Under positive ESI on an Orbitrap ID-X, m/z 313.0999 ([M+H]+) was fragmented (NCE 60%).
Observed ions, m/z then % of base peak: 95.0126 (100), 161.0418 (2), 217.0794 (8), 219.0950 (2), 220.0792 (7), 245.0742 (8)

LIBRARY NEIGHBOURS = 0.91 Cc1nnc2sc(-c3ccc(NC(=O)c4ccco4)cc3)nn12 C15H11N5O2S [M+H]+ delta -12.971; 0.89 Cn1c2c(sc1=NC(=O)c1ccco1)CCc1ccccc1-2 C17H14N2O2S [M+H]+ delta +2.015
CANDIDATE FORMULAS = C17H16N2O2S (-2.0 ppm), C11H18ClF5O2 (+3.4 ppm), C18H17O3P (+3.5 ppm), C17H13F5 (-3.6 ppm); 29 CHNOPSFCl formulas within 5 ppm
FORMULA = C17H16N2O2S
FRAGMENTS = 245.0742 C13H13N2OS+, 217.0794 C12H13N2S+, 95.0126 C5H3O2+
SMILES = Cc1ccc(-c2c(C)sc(=NC(=O)c3ccco3)n2C)cc1
